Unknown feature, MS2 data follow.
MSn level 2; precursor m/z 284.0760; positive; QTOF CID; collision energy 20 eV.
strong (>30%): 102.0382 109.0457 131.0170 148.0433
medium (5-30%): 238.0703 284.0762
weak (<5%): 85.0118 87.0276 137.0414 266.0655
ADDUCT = [M+H]+
FORMULA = C13H14FNO3S
SMILES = O=C(Cc1ccccc1F)NC1(C(=O)O)CCSC1
